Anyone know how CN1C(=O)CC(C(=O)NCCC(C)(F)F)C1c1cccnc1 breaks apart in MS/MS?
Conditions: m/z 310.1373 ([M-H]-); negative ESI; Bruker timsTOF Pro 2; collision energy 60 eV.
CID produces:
- LARGE [over 30%]: 98.025 [C4H4NO2-] / 116.050 [C8H6N-] / 118.065 [C8H8N-]
- MEDIUM [5 to 30%]: 70.031 [C3H4NO-] / 92.052 / 96.009 [C4H2NO2-] / 102.035 [C7H4N-] / 158.049 [C9H6N2O-] / 201.068 [C11H9N2O2-]
- SMALL [up to 5%]: 78.035 [C5H4N-] / 82.031 / 115.042 [C8H5N-] / 115.046 / 122.060 [C7H8NO-] / 173.068
